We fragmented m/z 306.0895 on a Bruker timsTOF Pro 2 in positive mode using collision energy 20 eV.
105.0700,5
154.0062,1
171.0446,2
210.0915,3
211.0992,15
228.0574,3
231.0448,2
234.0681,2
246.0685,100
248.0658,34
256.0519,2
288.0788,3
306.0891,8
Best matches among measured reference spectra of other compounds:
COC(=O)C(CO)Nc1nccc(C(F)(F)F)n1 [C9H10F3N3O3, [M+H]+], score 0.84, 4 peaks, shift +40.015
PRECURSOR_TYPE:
[M+H]+
Monoisotopic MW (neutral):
305.0819
Suggest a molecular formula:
C16H16ClNO3
Top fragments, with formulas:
246.0685 C14H13ClNO+, 228.0574 C14H11ClN+, 211.0992 C14H13NO+, 210.0915 C14H12NO+
Putative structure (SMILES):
COCC(=O)Nc1cc(Cl)ccc1Oc1cccc(C)c1
